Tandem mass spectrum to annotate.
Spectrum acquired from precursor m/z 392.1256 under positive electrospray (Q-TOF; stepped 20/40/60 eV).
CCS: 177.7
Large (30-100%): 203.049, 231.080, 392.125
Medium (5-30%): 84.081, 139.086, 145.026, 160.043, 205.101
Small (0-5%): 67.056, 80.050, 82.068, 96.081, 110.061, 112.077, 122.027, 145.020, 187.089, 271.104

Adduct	[M+H]+
Fragments	231.080 C9H15N2O3S+; 205.101 C8H17N2O2S+; 160.043 C6H10NO2S+; 145.026 C7H4F3+; 139.086 C7H11N2O+; 122.027 C3H8NO2S+; 112.077 C6H10NO+; 84.081 C5H10N+
Formula	C16H20F3N3O3S
Groups	sulfonamide, urea, benzene ring, piperidine, aryl fluoride
Smiles	O=C(NCc1c(F)cc(F)cc1F)N1CCC(N2CCCS2(=O)=O)CC1
